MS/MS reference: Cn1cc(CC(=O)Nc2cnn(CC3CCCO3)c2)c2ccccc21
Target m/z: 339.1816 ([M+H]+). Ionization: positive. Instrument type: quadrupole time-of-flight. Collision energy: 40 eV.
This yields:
strong (>30%): 144.082
medium (5-30%): 168.114 194.093
weak (<5%): 67.055 85.065
